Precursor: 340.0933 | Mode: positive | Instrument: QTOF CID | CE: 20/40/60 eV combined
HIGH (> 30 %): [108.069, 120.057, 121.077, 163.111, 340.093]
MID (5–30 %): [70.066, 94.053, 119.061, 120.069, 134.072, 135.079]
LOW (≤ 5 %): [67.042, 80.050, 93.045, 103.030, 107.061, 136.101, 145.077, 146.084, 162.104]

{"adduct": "[M+H]+", "formula": "C15H15F2N3O2S", "fragments": "146.084 C9H10N2+; 145.077 C9H9N2+; 70.066 C4H8N+", "smiles": "O=S(=O)(Nc1cccnc1N1CCCC1)c1ccc(F)c(F)c1"}
